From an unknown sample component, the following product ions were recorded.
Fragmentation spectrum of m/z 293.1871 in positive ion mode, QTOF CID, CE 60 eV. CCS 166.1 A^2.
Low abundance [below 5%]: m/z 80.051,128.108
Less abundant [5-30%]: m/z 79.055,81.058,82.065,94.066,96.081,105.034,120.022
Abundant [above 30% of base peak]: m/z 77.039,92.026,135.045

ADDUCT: [M+H]+
NEUTRAL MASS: 292.1787
PRECURSOR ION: C16H25N2O3+
FRAGMENTS: 135.045 C8H7O2+; 92.026 C6H4O+; 77.039 C6H5+
DIAGNOSTIC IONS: 135.045 = methylenedioxybenzyl or methoxybenzoyl; 105.034 = benzoyl; 77.039 = phenyl
FORMULA: C16H24N2O3
RDBE: 6
GROUPS: amide, methoxy, tertiary amine, benzene ring, pyrrolidine
SMILES: COc1ccccc1C(=O)N(C)CC1CC(OC)CN1C
NAME: 2-methoxy-N-{[(2S,4S)-4-methoxy-1-methylpyrrolidin-2-yl]methyl}-N-methylbenzamide
